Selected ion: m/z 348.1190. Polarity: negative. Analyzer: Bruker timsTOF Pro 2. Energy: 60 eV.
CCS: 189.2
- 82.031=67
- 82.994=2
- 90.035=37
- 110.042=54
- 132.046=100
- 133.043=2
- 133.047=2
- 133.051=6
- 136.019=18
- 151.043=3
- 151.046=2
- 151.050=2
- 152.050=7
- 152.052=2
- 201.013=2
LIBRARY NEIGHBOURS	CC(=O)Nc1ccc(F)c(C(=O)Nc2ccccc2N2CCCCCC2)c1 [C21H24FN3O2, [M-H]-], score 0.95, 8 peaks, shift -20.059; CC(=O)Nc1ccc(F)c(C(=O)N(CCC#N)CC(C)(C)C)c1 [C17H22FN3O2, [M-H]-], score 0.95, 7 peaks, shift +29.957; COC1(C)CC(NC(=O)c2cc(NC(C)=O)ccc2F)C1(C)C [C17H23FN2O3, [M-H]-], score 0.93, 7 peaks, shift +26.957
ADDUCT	[M-H]-
FORMULA	C17H20FN3O2S
FRAGMENTS	132.046 C8H6NO-, 110.042 C6H5FN-, 90.035 C6H4N-
RDBE	9
SMILES	CC(=O)Nc1ccc(F)c(C(=O)NC(C)c2csc(C(C)C)n2)c1
NAME	5-acetamido-2-fluoro-N-{1-[2-(propan-2-yl)-1,3-thiazol-4-yl]ethyl}benzamide
